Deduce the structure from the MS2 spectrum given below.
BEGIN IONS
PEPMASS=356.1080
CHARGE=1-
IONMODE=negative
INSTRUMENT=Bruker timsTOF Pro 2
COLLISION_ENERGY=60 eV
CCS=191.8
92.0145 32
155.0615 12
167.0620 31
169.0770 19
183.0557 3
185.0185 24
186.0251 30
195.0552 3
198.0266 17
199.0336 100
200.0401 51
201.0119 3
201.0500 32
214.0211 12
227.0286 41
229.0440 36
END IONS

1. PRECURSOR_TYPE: [M-H]-
2. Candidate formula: C18H19N3O3S
3. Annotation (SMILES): Cc1nc(-c2ccco2)nc2sc(C(=O)NCC3CCOC3)c(C)c12
